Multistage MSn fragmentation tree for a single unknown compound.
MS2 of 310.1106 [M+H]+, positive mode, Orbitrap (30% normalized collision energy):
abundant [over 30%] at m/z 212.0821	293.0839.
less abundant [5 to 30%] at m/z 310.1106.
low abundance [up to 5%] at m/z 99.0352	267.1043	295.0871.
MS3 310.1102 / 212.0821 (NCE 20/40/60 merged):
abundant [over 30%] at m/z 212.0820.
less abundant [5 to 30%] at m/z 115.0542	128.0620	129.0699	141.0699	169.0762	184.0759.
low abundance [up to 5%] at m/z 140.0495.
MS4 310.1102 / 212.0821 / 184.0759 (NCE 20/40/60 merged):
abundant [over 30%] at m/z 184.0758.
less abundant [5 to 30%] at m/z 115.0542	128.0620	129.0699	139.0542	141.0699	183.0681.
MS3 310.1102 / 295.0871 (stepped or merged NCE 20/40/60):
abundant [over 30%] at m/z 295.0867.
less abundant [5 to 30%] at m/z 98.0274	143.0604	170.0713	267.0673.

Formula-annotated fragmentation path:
C16H13FN5O+, minus C4H3FN2 gives C12H10N3O+, minus N2 gives C12H10NO+
C16H13FN5O+, minus CH3 gives C15H10FN5O+
1. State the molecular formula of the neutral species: C16H12FN5O
2. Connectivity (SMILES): CC1(c2ncncc2F)NC(=O)c2cc(-c3cn[nH]c3)ccc21
